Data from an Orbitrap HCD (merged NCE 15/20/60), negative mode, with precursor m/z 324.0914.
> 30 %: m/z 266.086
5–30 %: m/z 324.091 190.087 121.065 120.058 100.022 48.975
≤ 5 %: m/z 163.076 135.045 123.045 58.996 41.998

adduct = [M-H]-
neutral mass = 325.0984
precursor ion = C15H18NO5S-
diagnostic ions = 41.998 = cyanate
formula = C15H19NO5S
rdbe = 7
groups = carboxylic acid, amide, benzene ring
smiles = Cc1cc(C(=O)N2CC[S+]([O-])CC2)cc(C)c1OCC(=O)O
